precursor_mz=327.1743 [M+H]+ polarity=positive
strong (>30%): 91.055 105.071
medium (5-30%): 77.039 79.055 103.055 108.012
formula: C16H26N2O3S
smiles: CN(C)S(=O)(=O)CC(=O)NC(Cc1ccccc1)C(C)(C)C
instrument: Bruker timsTOF Pro 2
collision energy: 60 eV
ccs: 172.3
